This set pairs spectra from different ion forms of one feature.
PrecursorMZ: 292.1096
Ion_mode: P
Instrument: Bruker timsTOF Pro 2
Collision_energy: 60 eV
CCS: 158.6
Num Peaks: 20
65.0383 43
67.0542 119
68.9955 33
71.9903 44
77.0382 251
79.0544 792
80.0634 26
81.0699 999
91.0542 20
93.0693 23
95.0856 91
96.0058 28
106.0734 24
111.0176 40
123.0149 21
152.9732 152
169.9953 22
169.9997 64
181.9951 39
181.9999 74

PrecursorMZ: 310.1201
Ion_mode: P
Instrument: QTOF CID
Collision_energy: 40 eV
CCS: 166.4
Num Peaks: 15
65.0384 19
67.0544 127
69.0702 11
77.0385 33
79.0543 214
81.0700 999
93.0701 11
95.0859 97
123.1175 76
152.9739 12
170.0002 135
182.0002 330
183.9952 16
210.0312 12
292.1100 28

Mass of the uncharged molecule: 309.1129 from 292.1096 as [M+H-H2O]+; 309.1128 from 310.1201 as [M+H]+.
Question: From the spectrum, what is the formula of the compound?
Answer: C12H18F3N3OS
Question: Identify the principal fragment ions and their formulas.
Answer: from the [M+H]+ precursor, 182.0002 C4H3F3N3S+, 170.0002 C3H3F3N3S+, 81.0700 C6H9+, 79.0543 C6H7+, 67.0544 C5H7+
Question: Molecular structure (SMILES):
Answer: OC1CCCCC1CCCNc1nnc(C(F)(F)F)s1
